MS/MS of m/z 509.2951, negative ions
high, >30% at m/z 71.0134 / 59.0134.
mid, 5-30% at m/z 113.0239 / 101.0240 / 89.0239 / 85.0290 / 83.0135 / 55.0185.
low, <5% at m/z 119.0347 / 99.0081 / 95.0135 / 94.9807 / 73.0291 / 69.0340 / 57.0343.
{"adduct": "[M-H]-", "candidate_formulas": "C29H48ClO3P (-1.1 ppm), C26H40F2N4O4 (+1.2 ppm), C24H45F3N4S2 (-2.7 ppm), C24H46O11 (-3.2 ppm), C17H39F5N10S (+4.7 ppm); 71 CHNOPSFCl formulas within 5 ppm", "formula": "C24H46O11", "fragments": "89.0239 C3H5O3-, 71.0134 C3H3O2-, 59.0134 C2H3O2-", "diagnostic_ions": "113.0239 = hexuronic-acid or hexose ring fragment; 59.0134 = acetate or sugar cross-ring ion", "smiles": "CCCCCCCCCCCCOC1OC(CO)C(OC2OC(CO)C(O)C(O)C2O)C(O)C1O", "instrument": "Orbitrap ID-X", "collision_energy": "60% (normalized)"}
